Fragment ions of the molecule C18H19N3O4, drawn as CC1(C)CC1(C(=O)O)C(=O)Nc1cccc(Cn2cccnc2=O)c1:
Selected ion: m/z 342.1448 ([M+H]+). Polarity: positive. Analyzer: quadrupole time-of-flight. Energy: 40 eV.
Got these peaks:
strong (>30%): 132.0450 246.1130 146.0609
medium (5-30%): 158.0611 202.1232 200.1077 106.0659 174.1284 160.1137 216.1021 172.0764 172.1128 158.0979 228.1025 146.0973 187.0998 186.0556 186.0921 108.0811
Collision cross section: 189.6
